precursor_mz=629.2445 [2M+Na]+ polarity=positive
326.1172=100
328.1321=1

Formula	C17H18FNO3
Rdbe	9
Instrument	Bruker timsTOF Pro 2
Collision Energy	60 eV
Ccs	244.9
